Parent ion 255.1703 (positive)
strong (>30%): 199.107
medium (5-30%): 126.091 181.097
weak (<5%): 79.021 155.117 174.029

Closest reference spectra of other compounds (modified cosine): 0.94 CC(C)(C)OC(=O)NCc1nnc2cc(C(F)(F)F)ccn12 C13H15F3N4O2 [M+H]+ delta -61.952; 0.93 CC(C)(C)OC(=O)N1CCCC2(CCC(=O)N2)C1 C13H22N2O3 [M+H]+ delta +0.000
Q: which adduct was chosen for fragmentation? [M+H]+
Empirical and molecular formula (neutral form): C13H22N2O3
Interpreted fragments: 199.107 C9H15N2O3+; 181.097 C9H13N2O2+; 126.091 C7H12NO+
Deduced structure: CC(C)(C)OC(=O)N1CCC2(CCC(=O)N2)CC1
Which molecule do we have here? tert-Butyl 2-oxo-1,8-diazaspiro[4.5]decane-8-carboxylate
Instrument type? Orbitrap ID-X
Energy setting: NCE 15
